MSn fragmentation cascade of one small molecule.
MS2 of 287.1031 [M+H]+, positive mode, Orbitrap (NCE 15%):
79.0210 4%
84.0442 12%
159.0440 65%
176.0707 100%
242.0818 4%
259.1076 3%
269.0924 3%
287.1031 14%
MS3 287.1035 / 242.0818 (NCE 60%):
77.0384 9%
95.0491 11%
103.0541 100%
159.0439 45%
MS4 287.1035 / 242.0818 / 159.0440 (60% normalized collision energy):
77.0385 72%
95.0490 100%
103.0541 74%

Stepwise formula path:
C15H15N2O4+, minus CH3NO gives C14H12NO3+, minus C4H5NO gives C10H7O2+
1. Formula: C15H14N2O4
2. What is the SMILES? Cc1ccc2oc(C(=O)NC3CCC(=O)NC3=O)cc2c1
